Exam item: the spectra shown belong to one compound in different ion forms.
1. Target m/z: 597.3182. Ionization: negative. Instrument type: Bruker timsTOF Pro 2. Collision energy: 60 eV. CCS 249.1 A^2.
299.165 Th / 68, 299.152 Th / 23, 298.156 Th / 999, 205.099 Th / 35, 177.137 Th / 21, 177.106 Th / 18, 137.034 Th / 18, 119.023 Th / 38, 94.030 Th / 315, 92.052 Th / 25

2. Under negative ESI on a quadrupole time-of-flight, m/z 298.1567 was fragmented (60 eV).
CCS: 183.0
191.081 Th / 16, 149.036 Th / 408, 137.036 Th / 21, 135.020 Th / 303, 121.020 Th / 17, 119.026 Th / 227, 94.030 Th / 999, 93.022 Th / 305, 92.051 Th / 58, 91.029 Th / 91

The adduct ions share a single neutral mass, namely 299.1627 from 597.3182 as [2M-H]-; 299.1640 from 298.1567 as [M-H]-.
formula: C17H21N3O2
fragments: from the [M-H]- precursor, 149.036 C7H5N2O2-, 135.020 C6H3N2O2-, 119.026 C6H3N2O-, 94.030 C5H4NO-, 93.022 C5H3NO-
smiles: CC(C)C(CNC(=O)c1ccc(O)nc1)Nc1ccccc1
